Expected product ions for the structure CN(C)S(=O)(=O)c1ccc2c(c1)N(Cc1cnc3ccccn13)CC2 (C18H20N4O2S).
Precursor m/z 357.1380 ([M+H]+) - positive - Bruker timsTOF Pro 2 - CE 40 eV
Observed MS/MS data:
119.0613   0.14 "C7H7N2+"
131.0611   1.00 "C8H7N2+"
132.0687   1.00 "C8H8N2+"
239.0852   0.28 "C11H15N2O2S+"
248.1195   0.03 "C16H14N3+"
249.1268   0.04
